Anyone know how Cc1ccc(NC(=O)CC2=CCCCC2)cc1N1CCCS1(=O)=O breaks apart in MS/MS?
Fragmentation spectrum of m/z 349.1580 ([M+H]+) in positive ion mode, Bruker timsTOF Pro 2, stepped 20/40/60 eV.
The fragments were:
81.0700:11 95.0858:8 97.1015:9 106.0656:9 118.0649:7 133.0769:9 135.0923:18 144.0794:8 145.0810:7 146.0873:7 161.0717:59 187.0872:9 227.0855:19 253.0650:12 307.1480:16 349.1588:100
CCS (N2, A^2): 184.4
